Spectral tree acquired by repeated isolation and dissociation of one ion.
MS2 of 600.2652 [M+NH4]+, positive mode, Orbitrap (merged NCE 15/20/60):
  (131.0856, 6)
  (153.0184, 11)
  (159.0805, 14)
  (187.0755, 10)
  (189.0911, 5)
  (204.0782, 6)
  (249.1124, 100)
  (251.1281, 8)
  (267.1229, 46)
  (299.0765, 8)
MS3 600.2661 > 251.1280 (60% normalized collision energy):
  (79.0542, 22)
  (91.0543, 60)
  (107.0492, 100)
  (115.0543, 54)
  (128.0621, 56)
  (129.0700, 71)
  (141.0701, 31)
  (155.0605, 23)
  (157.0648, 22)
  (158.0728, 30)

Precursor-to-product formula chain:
C28H42NO13+ -(C14H23NO9)-> C14H19O4+
Question: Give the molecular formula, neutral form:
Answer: C28H38O13
Question: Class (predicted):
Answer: Lignans, neolignans and related compounds > Lignan glycosides
Question: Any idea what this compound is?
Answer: (-)-Lyoniresinol 9'-O-glucoside
Question: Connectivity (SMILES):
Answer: COc1cc(C2c3c(cc(OC)c(O)c3OC)CC(CO)C2COC2OC(CO)C(O)C(O)C2O)cc(OC)c1O
Question: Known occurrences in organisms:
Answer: Acanthus ilicifolius, Cordiera sessilis, Chaenomeles sinensis, Barleria lupulina and 1 more
